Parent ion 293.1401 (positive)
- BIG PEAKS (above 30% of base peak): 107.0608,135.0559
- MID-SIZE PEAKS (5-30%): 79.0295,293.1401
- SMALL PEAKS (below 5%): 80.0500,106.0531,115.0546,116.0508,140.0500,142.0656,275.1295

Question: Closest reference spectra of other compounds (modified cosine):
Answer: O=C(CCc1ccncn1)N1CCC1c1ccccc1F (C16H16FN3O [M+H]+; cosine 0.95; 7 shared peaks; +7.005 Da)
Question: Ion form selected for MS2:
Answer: [M+H]+
Question: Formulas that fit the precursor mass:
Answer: C14H25FOS2 (-0.9 ppm), C17H16N4O (+1.4 ppm), C9H20N6O3S (+3.6 ppm), C11H18F2N4O3 (-6.4 ppm), C12H22FN2O3P (-8.2 ppm); 23 CHNOPSFCl formulas within 10 ppm
Question: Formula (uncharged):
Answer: C17H16N4O
Question: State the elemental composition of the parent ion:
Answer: C17H17N4O+
Question: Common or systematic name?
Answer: N-[1-(3-cyanophenyl)cyclopropyl]-3-(pyrazin-2-yl)propanamide
Question: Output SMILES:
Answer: N#Cc1cccc(C2(NC(=O)CCc3cnccn3)CC2)c1
Question: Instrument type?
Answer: Bruker timsTOF Pro 2
Question: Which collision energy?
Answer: 20/40/60 eV combined
Question: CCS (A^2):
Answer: 168.6
